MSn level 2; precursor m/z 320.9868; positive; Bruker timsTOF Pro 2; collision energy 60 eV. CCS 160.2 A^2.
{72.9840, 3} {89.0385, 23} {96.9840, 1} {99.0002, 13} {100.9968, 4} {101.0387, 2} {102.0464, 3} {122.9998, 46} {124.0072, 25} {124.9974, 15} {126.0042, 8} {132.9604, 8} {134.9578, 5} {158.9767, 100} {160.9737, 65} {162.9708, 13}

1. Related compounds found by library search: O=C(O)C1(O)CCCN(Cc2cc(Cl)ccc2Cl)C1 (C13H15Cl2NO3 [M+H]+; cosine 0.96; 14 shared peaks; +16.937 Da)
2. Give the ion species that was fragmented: [M+H]+
3. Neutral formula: C11H10Cl2N2O3S
4. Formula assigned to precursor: C11H11Cl2N2O3S+
5. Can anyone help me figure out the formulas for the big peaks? 158.9767 C7H5Cl2+; 122.9998 C7H4Cl+; 89.0385 C7H5+
6. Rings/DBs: 7
7. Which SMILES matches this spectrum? Cc1noc(CS(=O)(=O)Cc2ccc(Cl)cc2Cl)n1
